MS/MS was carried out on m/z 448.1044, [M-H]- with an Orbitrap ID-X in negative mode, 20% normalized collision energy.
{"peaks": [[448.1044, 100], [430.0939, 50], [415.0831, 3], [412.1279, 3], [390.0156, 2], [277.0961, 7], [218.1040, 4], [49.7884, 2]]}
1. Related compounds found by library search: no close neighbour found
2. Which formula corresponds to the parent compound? C19H21Cl2N7O2
3. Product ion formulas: 430.0939 C19H18Cl2N7O-, 415.0831 C19H17Cl2N6O-
4. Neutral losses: H2O (water) to 430.0939
5. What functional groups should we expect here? amide, aniline nitrogen, benzene ring, pyrazole, pyrimidine, aryl chloride
6. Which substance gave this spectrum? JAK/HDAC-IN-1
7. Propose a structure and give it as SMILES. c1(Cl)cnc(Nc2cnn(CCCCCC(=O)NO)c2)nc1Nc1ccc(Cl)cc1
